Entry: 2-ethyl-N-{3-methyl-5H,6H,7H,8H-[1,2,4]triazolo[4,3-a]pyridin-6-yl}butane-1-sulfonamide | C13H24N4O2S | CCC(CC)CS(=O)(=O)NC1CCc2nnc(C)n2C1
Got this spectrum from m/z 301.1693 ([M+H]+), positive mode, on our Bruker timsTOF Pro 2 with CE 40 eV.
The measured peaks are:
strong (>30%): 110.0715 136.0871 153.1139
medium (5-30%): 95.0607 97.0636 124.0869 134.0715 152.1057 199.0653 301.1700
weak (<5%): 68.0490 69.0444 78.0332 96.0556 123.0791 151.0980
Collision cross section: 171.3
